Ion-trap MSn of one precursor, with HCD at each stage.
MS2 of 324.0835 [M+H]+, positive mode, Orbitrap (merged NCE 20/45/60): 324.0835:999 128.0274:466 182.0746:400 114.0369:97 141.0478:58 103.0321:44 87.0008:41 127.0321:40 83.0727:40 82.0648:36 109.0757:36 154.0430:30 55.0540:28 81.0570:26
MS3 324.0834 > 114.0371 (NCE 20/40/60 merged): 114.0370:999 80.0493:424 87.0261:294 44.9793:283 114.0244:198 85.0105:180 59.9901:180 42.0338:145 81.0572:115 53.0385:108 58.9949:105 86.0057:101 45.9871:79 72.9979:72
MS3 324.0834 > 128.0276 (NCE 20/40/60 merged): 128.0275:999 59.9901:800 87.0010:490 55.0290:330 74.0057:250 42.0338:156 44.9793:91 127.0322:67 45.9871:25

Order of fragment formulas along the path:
C14H18N3O2S2+ -(C9H10N2O2S)-> C5H8NS+
C14H18N3O2S2+ -(C10H12O2S)-> C4H6N3S+
FORMULA	C14H17N3O2S2
SMILES	Cc1nsc(N2CCC(S(=O)(=O)c3ccccc3)CC2)n1
